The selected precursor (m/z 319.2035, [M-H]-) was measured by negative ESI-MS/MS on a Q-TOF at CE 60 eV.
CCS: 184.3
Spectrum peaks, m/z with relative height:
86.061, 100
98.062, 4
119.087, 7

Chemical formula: C18H28N2O3
Precursor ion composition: C18H27N2O3-
Identify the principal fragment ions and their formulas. 119.087 C9H11-; 98.062 C5H8NO-; 86.061 C4H8NO-
Can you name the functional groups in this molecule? alcohol, urea, benzene ring
Compound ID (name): 1-[2-(2,6-dimethylphenyl)ethyl]-3-[(4-hydroxyoxan-4-yl)methyl]-3-methylurea
Enter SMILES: Cc1cccc(C)c1CCNC(=O)N(C)CC1(O)CCOCC1
